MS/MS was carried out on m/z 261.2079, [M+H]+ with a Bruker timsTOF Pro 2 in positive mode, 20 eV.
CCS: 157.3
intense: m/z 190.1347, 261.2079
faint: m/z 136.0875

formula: C15H24N4
fragments: 190.1347 C11H16N3+; 136.0875 C7H10N3+
name: 2,5-dimethyl-3-[3-(pyrrolidin-1-yl)piperidin-1-yl]pyrazine
smiles: Cc1cnc(C)c(N2CCCC(N3CCCC3)C2)n1
